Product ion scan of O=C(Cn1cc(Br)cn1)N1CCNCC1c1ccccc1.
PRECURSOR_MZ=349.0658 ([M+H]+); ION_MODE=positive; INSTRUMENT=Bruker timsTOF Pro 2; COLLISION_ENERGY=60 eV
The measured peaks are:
72.0445, 7; 77.0389, 4; 79.0293, 5; 80.0369, 28; 91.0544, 8; 103.0547, 11; 105.0703, 4; 115.0556, 6; 117.0580, 3; 117.0702, 5; 118.0655, 3; 120.0810, 9; 128.0625, 7; 129.0688, 5; 130.0664, 4; 131.9448, 6; 158.9558, 100
